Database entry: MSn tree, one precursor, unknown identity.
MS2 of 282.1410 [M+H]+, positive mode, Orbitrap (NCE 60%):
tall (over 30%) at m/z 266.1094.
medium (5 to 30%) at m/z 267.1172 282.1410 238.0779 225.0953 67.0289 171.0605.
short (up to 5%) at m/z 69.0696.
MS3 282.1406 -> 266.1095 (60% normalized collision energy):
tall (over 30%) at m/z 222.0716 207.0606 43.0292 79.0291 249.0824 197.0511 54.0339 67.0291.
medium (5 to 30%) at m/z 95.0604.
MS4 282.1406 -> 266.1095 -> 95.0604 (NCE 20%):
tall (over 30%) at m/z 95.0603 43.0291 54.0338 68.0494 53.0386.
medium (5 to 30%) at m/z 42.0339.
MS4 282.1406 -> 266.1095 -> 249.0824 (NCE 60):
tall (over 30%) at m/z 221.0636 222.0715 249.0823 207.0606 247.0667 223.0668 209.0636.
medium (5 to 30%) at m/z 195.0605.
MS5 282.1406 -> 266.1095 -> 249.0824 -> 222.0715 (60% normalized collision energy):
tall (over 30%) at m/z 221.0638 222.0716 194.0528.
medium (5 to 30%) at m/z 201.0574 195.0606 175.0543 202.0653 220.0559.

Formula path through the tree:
C17H17FN3+ -(CH4)-> C16H13FN3+ -(H3N)-> C16H10FN2+ -(CHN)-> C15H9FN+
- Give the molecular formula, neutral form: C17H16FN3
- Any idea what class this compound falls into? Benzenoids > Naphthalenes
- SMILES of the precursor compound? CC(C)c1cc(-c2ccc(F)c3ccccc23)nc(N)n1
